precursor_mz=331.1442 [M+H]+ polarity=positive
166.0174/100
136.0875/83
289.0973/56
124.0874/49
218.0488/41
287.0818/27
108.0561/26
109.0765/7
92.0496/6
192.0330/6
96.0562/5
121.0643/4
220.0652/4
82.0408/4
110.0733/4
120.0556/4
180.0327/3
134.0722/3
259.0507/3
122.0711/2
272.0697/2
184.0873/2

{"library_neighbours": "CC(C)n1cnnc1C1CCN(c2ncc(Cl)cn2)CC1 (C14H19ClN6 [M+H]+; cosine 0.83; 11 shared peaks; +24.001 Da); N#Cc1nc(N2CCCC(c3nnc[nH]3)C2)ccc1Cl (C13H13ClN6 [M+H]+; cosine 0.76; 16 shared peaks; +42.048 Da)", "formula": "C16H19ClN6", "smiles": "CC(C)n1cnnc1C1CCN(c2ncc(C#N)cc2Cl)CC1", "instrument": "Bruker timsTOF Pro 2", "collision_energy": "40 eV", "ccs": "178.9"}
